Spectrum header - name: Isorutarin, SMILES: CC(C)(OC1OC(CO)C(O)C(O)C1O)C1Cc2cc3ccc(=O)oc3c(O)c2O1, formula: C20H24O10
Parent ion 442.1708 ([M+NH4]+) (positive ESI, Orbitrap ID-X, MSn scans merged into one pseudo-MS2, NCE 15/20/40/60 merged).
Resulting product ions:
63.023, int 66 "C5H3+"
77.039, int 120 "C6H5+"
79.054, int 100 "C6H7+"
89.039, int 269 "C7H5+"
91.054, int 59 "C7H7+"
95.049, int 53 "C6H7O+"
128.062, int 79
135.044, int 119 "C8H7O2+"
145.028, int 211 "C9H5O2+"
163.039, int 262 "C9H7O3+"
191.034, int 999 "C10H7O4+"
192.042, int 75 "C10H8O4+"
203.034, int 58 "C11H7O4+"
229.050, int 75 "C13H9O4+"
245.081, int 387 "C14H13O4+"
263.092, int 945 "C14H15O5+"
